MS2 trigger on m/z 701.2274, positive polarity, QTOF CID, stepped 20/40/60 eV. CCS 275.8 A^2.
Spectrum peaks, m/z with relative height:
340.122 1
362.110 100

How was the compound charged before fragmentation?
[2M+Na]+
Anyone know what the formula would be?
C14H21N5OS2
